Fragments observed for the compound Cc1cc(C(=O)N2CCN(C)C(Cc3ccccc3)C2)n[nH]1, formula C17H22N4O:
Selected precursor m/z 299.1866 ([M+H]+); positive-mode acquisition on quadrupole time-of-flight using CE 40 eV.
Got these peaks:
(91.0543 6) = C7H7+
(98.0841 4) = C5H10N2+
(108.0556 3) = C5H6N3+
(109.0398 100) = C5H5N2O+
(115.0543 4) = C9H7+
(117.0701 14) = C9H9+
(152.0822 5) = C7H10N3O+
(166.0980 91) = C8H12N3O+
(256.1443 4) = C15H18N3O+
(268.1436 5) = C16H18N3O+
